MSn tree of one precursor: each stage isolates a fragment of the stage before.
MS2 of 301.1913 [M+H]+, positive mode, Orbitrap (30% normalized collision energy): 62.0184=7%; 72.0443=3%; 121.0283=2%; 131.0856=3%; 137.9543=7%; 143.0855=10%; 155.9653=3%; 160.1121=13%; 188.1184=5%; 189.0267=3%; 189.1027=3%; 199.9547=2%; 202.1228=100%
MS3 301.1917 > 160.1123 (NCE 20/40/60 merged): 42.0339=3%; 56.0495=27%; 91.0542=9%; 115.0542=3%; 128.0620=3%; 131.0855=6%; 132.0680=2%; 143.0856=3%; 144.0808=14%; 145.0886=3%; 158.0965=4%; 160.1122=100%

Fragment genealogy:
C18H25N2O2+ -(C7H11NO2)-> C11H14N+
1. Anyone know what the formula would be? C18H24N2O2
2. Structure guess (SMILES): c1ccccc1C1(C(=O)NC2CCC2)CCN(C(C)=O)CC1
